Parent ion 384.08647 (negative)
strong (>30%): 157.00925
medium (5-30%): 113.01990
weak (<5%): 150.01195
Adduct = [M-H]-
Formula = C18H15F4NO4
Precursor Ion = C18H14F4NO4-
Groups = ester; amide; benzene ring; aryl fluoride
Smiles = O=C(NCCOCCOC(=O)c1ccc(F)c(F)c1)c1ccc(F)c(F)c1
Instrument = Orbitrap ID-X
Collision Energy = NCE 15
